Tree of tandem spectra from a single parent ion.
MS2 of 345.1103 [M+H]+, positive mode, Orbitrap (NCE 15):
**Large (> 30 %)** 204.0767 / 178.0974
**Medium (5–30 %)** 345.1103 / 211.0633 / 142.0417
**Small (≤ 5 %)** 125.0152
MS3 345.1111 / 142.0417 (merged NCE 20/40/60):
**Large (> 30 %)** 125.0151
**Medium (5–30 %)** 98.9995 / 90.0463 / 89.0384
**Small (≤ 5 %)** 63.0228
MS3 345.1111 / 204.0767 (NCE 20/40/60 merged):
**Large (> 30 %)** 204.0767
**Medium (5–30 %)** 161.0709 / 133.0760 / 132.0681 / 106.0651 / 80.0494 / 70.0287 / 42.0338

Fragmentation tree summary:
C17H18ClN4O2+, minus C10H9N3O2 gives C7H9ClN+
C17H18ClN4O2+, minus C7H8ClN gives C10H10N3O2+
Question: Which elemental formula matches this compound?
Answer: C17H17ClN4O2
Question: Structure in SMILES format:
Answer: O=C(NCCn1cc(-c2ccoc2)cn1)NCc1ccc(Cl)cc1
